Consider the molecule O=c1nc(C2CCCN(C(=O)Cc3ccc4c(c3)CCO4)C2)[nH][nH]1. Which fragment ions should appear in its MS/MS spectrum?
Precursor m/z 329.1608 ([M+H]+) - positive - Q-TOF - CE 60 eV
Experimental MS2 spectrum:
170.1142 (37), 140.0821 (397, C6H10N3O+), 133.0657 (999, C9H9O+), 115.0550 (27, C9H7+), 105.0704 (123, C8H9+), 103.0544 (96, C8H7+), 98.0345 (126, C3H4N3O+), 95.0267 (53), 79.0564 (85, C6H7+), 77.0396 (117, C6H5+)
Ion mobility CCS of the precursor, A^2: 248.1
